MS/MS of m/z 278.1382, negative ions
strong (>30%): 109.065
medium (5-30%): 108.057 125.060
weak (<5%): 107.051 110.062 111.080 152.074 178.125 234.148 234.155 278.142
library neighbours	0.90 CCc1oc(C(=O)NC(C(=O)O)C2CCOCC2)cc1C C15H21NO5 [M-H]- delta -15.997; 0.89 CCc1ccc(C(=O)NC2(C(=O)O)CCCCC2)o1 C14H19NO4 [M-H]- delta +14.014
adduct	[M-H]-
formula	C15H21NO4
smiles	CCc1oc(C(=O)NC2(C(=O)O)CCCCC2)cc1C
instrument	Bruker timsTOF Pro 2
collision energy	40 eV
ccs	186.8
